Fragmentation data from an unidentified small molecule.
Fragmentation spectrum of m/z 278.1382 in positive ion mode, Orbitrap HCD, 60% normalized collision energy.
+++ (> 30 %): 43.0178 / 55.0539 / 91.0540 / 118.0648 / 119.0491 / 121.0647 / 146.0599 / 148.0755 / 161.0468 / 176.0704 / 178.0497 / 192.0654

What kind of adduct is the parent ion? [M+H-H2O]+
Exact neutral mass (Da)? 295.1420
What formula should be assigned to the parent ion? C15H20NO4+
Identify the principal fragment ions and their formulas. 146.0599 C9H8NO+, 121.0647 C8H9O+, 91.0540 C7H7+
Which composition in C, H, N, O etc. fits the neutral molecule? C15H21NO5
Sum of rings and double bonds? 6
Class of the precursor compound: Isoindoles and derivatives / Isoindoles
What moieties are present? lactam, alcohol, methoxy, benzene ring
Suggested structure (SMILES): COc1c(C)c(OCC(O)C(C)(C)O)cc2c1CNC2=O
Which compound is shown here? Arcopiniol C
